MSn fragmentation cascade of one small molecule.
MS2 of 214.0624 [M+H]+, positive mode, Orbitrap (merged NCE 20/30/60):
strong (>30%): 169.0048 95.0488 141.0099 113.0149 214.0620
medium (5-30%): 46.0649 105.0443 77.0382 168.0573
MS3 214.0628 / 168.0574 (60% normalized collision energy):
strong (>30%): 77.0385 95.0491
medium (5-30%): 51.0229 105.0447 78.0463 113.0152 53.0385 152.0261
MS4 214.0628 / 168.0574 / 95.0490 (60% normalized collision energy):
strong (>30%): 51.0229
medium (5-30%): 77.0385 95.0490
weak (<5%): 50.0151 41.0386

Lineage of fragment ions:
C10H13ClNO2+, minus CH2O2 gives C9H11ClN+
Anyone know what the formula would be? C10H12ClNO2. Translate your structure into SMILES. CN(C)C(C(=O)O)c1ccc(Cl)cc1.
